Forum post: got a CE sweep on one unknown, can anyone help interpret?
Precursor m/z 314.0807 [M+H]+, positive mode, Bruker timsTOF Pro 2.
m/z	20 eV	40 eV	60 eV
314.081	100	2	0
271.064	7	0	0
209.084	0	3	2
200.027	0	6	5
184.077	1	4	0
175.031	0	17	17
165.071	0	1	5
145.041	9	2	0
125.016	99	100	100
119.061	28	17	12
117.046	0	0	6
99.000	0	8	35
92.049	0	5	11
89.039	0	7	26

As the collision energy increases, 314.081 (C15H13ClN5O+) gives way to 125.016 (C7H6Cl+) as the dominant ion.
Fragments	125.016 C7H6Cl+; 92.049 C6H6N+; 89.039 C7H5+
Formula	C15H12ClN5O
Smiles	O=C(NCc1ccccc1Cl)c1cccc(-n2cnnn2)c1
Name	N-[(2-chlorophenyl)methyl]-3-(1H-1,2,3,4-tetrazol-1-yl)benzamide
